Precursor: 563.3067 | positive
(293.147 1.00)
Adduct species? [2M+Na]+. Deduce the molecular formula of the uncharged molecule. C13H22N2O4. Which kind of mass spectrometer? Bruker timsTOF Pro 2. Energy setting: 20 eV. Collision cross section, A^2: 219.5.
